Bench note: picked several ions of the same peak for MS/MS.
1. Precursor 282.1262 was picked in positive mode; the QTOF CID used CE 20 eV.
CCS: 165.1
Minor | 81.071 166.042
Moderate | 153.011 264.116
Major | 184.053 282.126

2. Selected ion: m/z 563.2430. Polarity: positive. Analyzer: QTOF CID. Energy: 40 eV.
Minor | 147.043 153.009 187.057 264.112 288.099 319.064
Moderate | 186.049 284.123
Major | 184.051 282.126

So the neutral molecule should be 281.1189 from 282.1262 as [M+H]+; 281.1179 from 563.2430 as [2M+H]+.
Question: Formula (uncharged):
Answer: C15H20ClNO2
Question: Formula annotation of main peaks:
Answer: from the [M+H]+ precursor, 264.116 C15H19ClNO+, 184.053 C9H11ClNO+, 153.011 C8H6ClO+, 81.071 C6H9+
Question: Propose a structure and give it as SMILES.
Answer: Cc1c(Cl)cccc1C(=O)N(C)C1CCC(O)CC1
